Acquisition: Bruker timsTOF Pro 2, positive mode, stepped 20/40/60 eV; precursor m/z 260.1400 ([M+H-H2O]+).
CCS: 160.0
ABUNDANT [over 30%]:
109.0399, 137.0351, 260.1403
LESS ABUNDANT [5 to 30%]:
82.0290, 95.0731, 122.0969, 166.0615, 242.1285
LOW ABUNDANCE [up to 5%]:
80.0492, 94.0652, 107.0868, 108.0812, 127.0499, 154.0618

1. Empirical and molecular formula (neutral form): C14H19N3O3
2. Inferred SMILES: COc1cnc(C(=O)N2CCCC(O)(C3CC3)C2)nc1
